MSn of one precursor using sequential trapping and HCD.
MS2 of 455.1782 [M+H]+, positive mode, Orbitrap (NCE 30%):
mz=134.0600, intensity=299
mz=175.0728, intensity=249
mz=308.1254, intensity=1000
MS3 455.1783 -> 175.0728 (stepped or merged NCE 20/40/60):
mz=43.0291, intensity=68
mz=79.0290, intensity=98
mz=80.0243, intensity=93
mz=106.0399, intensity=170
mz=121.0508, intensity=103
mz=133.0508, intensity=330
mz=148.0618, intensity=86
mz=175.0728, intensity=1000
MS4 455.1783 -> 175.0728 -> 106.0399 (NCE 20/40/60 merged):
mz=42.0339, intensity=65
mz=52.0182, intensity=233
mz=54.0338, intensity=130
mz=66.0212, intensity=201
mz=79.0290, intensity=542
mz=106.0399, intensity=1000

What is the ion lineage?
C20H23N8O5+ -(C13H16N2O5)-> C7H7N6+
{"formula": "C20H22N8O5", "smiles": "CN(Cc1cnc2nc(N)nc(N)c2n1)c1ccc(C(=O)NC(CCC(=O)O)C(=O)O)cc1", "name": "methotrexate"}
